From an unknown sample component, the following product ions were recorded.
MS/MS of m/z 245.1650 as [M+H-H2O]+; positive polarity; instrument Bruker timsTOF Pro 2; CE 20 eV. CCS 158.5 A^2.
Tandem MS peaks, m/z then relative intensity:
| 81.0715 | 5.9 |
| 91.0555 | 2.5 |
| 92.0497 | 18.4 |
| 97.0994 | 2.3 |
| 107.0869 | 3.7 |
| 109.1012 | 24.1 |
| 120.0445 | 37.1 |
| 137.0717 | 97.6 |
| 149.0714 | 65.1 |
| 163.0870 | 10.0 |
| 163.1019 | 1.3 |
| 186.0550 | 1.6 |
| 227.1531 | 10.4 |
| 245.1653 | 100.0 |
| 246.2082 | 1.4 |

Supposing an [M+H-H2O]+ ion, M works out to 245.1650 + 17.0033 = 262.1683 Da.
8 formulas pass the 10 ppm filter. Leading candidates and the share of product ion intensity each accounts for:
C15H22N2O2 +0.6 ppm, 96%
C13H27O3P -5.7 ppm, 71%
C14H27ClO2 -6.4 ppm, 47%
C8H19FN8O +6.5 ppm, 57%
Peak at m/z 120.0445: consistent with C7H6NO+ from C15H22N2O2, impossible for C13H27O3P.
Formula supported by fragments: C15H22N2O2, +0.6 ppm, RDBE 6.
Interpreting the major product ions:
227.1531 C15H19N2+, loss of water (H2O)
163.0870 C9H11N2O+, loss of C6H10
149.0714 C8H9N2O+, loss of C7H12
137.0717 C7H9N2O+, loss of C8H12
120.0445 C7H6NO+, loss of C8H15N
109.1012 C8H13+, loss of C7H8N2O
107.0869 C8H11+, loss of C7H10N2O
92.0497 C6H6N+, loss of C9H15NO
81.0715 C6H9+, loss of C9H12N2O
Interpreted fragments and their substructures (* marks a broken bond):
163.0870 *C(*)CNC(=O)c1cccc(C)n1
149.0714 *CNC(=O)c1cccc(C)n1
137.0717 *NC(=O)c1cccc(C)n1
120.0445 *C(=O)c1cccc(C)n1
Conclusion: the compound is Cc1cccc(C(=O)NCC(O)C2CCCCC2)n1, formula C15H22N2O2.
